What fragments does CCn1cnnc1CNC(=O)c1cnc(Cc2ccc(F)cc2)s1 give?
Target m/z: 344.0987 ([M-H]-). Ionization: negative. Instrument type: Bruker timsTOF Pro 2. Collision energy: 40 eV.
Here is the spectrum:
192.028:100% | 192.034:26% | 69.045:23% | 96.058:8%
